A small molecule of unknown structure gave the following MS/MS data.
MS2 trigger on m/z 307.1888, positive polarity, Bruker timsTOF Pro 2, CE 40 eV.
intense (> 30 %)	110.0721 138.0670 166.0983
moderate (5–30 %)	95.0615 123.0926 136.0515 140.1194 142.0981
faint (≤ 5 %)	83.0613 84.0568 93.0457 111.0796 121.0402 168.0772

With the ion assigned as [M+H]+, the free molecule has mass 307.1888 - 1.0073 = 306.1815.
18 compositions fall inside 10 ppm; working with C14H22N6O2 (+3.6 ppm; RDBE 7).
Peak-by-peak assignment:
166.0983 C8H12N3O+, loss of C6H11N3O
142.0981 C6H12N3O+, loss of C8H11N3O
140.1194 C7H14N3+, loss of C7H9N3O2
138.0670 C6H8N3O+, loss of C8H15N3O
110.0721 C5H8N3+, loss of C9H15N3O2
Matched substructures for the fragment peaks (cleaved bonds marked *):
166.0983 *C(=O)Nc1c(C)nn(CC)c1C
142.0981 *Nc1ccn(CCOC)n1
140.1194 *Nc1c(C)nn(CC)c1C
138.0670 *Nc1ccn(CCOC)n1
Result: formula C14H22N6O2, SMILES c1cn(CCOC)nc1NC(=O)Nc1c(C)nn(CC)c1C
